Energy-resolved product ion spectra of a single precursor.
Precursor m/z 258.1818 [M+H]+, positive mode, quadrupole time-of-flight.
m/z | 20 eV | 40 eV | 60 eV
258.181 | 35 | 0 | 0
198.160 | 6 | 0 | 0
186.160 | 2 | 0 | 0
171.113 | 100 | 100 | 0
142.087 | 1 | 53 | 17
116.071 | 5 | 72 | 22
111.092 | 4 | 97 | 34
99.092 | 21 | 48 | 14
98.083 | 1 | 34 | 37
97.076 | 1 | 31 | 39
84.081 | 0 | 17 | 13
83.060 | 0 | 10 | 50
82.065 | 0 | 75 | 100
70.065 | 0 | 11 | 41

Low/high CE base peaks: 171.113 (C8H15N2O2+) / 82.065 (C5H8N+).
FORMULA: C12H23N3O3
SMILES: COCC(=O)N1CCN(CC(=O)NC(C)C)CC1
